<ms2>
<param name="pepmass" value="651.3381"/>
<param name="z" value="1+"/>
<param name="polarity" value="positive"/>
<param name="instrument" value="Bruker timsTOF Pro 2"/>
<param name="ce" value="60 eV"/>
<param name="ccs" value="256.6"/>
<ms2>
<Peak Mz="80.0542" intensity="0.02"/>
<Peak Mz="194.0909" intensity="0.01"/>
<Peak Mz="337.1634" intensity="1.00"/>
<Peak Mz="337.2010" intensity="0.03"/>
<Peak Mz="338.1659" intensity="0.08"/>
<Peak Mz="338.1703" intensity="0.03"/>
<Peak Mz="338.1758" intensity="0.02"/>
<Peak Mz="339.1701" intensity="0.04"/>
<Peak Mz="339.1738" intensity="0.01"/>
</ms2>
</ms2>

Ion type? [2M+Na]+. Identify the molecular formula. C17H22N4O2. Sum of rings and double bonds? 9. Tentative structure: CC(C)c1c(C(=O)NCC2CCCO2)cnn1-c1ccccn1.
